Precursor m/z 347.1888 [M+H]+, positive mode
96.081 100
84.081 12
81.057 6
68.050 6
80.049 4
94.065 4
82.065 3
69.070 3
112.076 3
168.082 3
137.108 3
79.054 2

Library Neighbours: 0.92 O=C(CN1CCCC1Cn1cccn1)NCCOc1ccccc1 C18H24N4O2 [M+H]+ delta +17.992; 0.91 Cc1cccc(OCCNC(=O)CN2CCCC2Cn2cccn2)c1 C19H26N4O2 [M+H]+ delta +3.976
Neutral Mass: 346.1805
Candidate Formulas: C20H27ClN2O (+1.0 ppm), C18H23FN4O2 (+2.9 ppm), C12H25F3N4O4 (-3.7 ppm); 42 CHNOPSFCl formulas within 10 ppm
Formula: C18H23FN4O2
Precursor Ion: C18H24FN4O2+
Fragments: 96.081 C6H10N+; 84.081 C5H10N+; 68.050 C4H6N+
Smiles: O=C(CN1CCCC1Cn1cccn1)NCCOc1ccc(F)cc1
Name: N-[2-(4-fluorophenoxy)ethyl]-2-{2-[(1H-pyrazol-1-yl)methyl]pyrrolidin-1-yl}acetamide
Instrument: Bruker timsTOF Pro 2
Collision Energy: 60 eV
Ccs: 181.3
